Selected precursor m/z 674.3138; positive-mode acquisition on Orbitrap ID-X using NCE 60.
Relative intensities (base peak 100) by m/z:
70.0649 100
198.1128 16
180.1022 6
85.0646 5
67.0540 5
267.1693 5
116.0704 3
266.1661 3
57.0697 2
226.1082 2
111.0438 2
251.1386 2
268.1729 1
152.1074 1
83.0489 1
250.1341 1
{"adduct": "[M+NH4]+", "formula": "C30H44N2O14", "fragments": "198.1128 C10H16NO3+; 180.1022 C10H14NO2+; 85.0646 C5H9O+; 70.0649 C4H8N+; 67.0540 C5H7+", "diagnostic_ions": "70.0649 = pyrrolinium (proline/pyrrolidine immonium); 57.0697 = butyl cation", "smiles": "C(=O)(OCOC(=O)OC1CCOCC1)C1CCCN1C(=O)CCCCC(=O)N1CCCC1C(=O)OCOC(=O)OC1CCOCC1", "name": "amyloid P-IN-1"}
